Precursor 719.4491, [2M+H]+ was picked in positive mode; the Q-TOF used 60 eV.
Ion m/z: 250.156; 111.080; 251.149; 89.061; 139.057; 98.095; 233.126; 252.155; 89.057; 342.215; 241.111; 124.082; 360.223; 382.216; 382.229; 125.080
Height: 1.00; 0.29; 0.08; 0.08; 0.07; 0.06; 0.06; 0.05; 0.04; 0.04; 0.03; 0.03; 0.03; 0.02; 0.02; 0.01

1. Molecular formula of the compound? C20H29N3O3
2. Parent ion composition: C40H59N6O6+
3. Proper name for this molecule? N-[1-(2-ethyl-2-methylcyclopropanecarbonyl)-6-methylpiperidin-3-yl]-5-methoxypyridine-3-carboxamide
4. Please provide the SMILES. CCC1(C)CC1C(=O)N1CC(NC(=O)c2cncc(OC)c2)CCC1C
